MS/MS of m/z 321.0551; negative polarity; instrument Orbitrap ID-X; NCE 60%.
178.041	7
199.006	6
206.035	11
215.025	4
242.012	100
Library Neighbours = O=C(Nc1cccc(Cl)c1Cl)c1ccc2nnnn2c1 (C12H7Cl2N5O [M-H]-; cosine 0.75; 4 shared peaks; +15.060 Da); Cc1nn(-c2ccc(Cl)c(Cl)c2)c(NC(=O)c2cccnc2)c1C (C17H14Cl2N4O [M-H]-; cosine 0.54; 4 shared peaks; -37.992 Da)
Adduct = [M-H]-
Formula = C17H11ClN4O
Fragments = 242.012 C12H5ClN3O-, 206.035 C12H4N3O-, 199.006 C11H4ClN2-, 178.041 C11H4N3-
Smiles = O=C(Nc1cc(Cl)cc2c1[nH]c1cnccc12)c1cccnc1
